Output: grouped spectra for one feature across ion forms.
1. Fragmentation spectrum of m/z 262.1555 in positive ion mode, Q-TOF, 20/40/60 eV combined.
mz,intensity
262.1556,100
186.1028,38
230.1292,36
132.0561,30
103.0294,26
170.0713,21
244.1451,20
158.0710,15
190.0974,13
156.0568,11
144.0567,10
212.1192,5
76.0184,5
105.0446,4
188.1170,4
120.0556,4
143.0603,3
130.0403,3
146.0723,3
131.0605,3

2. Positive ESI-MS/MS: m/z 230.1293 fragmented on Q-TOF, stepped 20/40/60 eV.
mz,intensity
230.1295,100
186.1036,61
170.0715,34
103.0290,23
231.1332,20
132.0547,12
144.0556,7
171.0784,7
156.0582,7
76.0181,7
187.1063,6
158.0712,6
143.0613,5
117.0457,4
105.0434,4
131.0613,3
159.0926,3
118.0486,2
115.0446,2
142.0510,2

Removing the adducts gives 261.1482 from 262.1555 as [M+H]+; 261.1482 from 230.1293 as [M+H-CH3OH]+.
{"formula": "C14H19N3O2", "fragments": "from the [M+H-CH3OH]+ precursor, 186.1036 C11H12N3+, 170.0715 C10H8N3+, 144.0556 C8H6N3+, 132.0547 C7H6N3+, 103.0290 C6H3N2+", "smiles": "c1(N2CC(COC)OC(C)(C)C2)cccc(C#N)n1"}
